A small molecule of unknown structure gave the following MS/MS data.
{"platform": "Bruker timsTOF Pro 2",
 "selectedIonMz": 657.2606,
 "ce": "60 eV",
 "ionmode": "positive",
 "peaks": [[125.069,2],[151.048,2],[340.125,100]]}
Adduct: [2M+Na]+
Neutral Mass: 317.1351
Precursor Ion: C28H36F6N6NaO4+
Formula: C14H18F3N3O2
Rdbe: 6
Groups: amide, urea, benzene ring, trifluoromethyl
Smiles: CC(=O)NCCNC(=O)NCc1ccc(C(F)(F)F)cc1C
